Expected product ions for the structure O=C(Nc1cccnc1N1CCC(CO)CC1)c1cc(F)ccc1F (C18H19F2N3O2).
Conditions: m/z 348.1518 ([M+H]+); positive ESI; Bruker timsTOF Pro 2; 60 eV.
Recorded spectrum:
over 30%: 93.046, 120.057, 122.072, 141.017 [C7H3F2O+]. 5 to 30%: 94.053, 95.062, 113.021 [C6H3F2+], 136.088.
